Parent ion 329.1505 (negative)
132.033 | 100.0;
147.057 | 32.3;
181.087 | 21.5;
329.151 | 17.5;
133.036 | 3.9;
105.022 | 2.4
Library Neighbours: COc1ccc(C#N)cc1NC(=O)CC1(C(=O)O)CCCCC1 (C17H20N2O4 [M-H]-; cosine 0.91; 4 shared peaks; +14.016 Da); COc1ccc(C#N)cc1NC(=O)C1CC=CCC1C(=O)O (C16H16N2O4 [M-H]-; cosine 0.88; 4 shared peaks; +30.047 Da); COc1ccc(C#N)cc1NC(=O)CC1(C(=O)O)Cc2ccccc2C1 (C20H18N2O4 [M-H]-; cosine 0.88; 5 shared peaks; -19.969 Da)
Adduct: [M-H]-
Formula: C18H22N2O4
Smiles: COc1ccc(C#N)cc1NC(=O)CC1(C(=O)O)CCCCCC1
Instrument: Bruker timsTOF Pro 2
Collision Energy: 20/40/60 eV combined
Ccs: 179.5
